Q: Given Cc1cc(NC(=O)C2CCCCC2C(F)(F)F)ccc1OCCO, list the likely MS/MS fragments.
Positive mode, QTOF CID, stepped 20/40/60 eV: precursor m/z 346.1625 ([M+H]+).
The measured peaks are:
109.047 <9>
111.061 <14>
122.061 <13>
123.068 <11> "C7H9NO+"
131.067 <17> "C7H9F2+"
282.131 <7>
326.157 <11> "C17H22F2NO3+"
346.164 <100> "C17H23F3NO3+"
